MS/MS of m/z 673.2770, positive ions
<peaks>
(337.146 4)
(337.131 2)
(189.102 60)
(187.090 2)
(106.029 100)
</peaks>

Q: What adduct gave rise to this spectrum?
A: [2M+H]+
Q: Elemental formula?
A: C17H16N6O2
Q: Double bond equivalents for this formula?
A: 13
Q: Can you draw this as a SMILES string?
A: O=C(c1cccnc1)N1CCCCC1c1nc(-c2ncccn2)no1
Q: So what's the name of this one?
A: 2-{5-[1-(pyridine-3-carbonyl)piperidin-2-yl]-1,2,4-oxadiazol-3-yl}pyrimidine
Q: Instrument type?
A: Bruker timsTOF Pro 2
Q: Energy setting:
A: 60 eV
Q: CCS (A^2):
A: 238.9
